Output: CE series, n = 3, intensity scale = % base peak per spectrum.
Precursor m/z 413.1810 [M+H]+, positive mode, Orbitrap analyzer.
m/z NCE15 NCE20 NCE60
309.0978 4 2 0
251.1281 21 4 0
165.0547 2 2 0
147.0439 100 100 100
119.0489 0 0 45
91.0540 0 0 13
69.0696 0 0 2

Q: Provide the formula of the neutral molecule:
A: C20H28O9
Q: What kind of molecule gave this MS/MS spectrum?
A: Fatty acyl glycosides
Q: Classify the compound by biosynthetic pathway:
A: Shikimates and Phenylpropanoids / Phenylpropanoids (C6-C3)
Q: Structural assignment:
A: CC(CC(C)OC1OC(CO)C(O)C(O)C1O)OC(=O)C=Cc1ccc(O)cc1
Q: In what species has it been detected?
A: Vaccinium myrtillus
